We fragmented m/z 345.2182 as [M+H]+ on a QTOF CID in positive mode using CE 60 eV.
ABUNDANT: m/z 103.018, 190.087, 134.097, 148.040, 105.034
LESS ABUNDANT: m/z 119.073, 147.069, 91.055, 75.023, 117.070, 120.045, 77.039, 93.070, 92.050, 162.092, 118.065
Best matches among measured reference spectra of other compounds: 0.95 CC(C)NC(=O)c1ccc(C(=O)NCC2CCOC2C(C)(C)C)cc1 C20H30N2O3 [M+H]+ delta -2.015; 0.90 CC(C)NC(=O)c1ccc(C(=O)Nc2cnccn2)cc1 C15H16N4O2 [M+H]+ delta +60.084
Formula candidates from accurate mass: C15H31F3N2OS (0.0 ppm), C20H28N2O3 (+2.7 ppm), C14H30F2N2O5 (-3.9 ppm), C14H29N6O2P (+5.7 ppm), C17H29F5O (-8.5 ppm); 27 CHNOPSFCl formulas within 10 ppm
What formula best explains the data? C20H28N2O3
Major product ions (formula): 190.087 C11H12NO2+, 134.097 C9H12N+, 103.018 C7H3O+
Substructure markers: 105.034 = benzoyl, 77.039 = phenyl
Which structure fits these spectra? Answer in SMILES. CC(C)NC(=O)c1ccc(C(=O)N2CCC(OCC3CC3)CC2)cc1
Q: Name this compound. 4-[4-(cyclopropylmethoxy)piperidine-1-carbonyl]-N-(propan-2-yl)benzamide
